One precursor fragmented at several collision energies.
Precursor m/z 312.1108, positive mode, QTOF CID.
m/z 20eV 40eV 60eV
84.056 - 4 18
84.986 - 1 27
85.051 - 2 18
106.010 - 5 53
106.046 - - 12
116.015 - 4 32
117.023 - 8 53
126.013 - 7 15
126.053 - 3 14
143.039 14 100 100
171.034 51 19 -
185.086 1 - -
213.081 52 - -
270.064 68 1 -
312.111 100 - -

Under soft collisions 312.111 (C10H17F3N5OS+) leads; under hard collisions 143.039 (C4H7N4S+) leads.
ADDUCT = [M+H]+
FORMULA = C10H16F3N5OS
NAME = 2-{[5-amino-4-(propan-2-yl)-4H-1,2,4-triazol-3-yl]sulfanyl}-N-(2,2,2-trifluoroethyl)propanamide
SMILES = S(c1nnc(N)n1C(C)C)C(C)C(=O)NCC(F)(F)F
